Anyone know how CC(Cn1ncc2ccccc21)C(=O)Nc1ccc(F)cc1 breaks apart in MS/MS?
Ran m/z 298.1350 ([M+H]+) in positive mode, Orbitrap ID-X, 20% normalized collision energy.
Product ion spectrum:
+++ 30-100% at m/z 187.0867 [C11H11N2O+].
++ 5-30% at m/z 69.0335 [C4H5O+] / 131.0604 [C8H7N2+] / 180.0821 [C10H11FNO+].
+ 0-5% at m/z 298.1352 [C17H17FN3O+].
